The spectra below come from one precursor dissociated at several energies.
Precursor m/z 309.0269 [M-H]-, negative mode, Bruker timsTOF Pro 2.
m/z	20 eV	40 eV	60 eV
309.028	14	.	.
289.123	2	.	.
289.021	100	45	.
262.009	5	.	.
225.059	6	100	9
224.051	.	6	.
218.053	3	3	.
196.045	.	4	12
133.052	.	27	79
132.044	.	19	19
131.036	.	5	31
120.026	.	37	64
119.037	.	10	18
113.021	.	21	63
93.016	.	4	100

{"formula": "C12H8F2N4O2S", "smiles": "O=S(=O)(Nc1ccc2nncn2c1)c1ccc(F)cc1F"}
